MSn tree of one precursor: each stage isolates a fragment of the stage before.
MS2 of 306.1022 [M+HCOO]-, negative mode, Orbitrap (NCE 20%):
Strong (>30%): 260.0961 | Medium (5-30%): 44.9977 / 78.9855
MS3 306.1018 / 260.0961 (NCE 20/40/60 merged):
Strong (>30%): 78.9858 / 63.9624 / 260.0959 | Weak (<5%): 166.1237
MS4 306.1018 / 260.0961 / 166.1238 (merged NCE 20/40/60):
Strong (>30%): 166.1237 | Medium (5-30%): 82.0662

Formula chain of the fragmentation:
C12H20NO6S-, minus CH2O2 gives C11H18NO4S-, minus CH2O3S gives C10H16NO-
From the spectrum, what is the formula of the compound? C11H19NO4S. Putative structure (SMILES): O=S(C)(=O)CC1(C(=O)NC2CCCC2)COC1.
